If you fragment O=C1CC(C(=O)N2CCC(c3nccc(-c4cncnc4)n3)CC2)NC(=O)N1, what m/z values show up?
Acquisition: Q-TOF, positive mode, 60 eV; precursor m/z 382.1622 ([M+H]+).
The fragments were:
Low abundance: 252.118. Abundant: 136.078 [C8H10NO+] 275.122 225.117.
